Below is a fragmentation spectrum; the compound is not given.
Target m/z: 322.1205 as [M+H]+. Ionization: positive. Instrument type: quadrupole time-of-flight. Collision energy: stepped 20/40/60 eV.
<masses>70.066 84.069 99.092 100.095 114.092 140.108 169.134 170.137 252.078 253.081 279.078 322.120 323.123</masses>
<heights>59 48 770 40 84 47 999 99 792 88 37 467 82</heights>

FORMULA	C13H18F3N3OS
SMILES	CC(C)C(=O)N1CCN(Cc2nc(C(F)(F)F)cs2)CC1
